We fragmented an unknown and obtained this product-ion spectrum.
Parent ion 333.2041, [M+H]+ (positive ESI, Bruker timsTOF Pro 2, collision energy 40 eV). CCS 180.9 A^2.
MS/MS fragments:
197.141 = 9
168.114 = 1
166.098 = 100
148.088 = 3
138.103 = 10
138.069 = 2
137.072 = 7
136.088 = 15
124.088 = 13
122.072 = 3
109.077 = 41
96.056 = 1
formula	C16H24N6O2
smiles	Cc1n[nH]c(C2CCOC2CN(C)C(=O)Cc2c(C)n[nH]c2C)n1
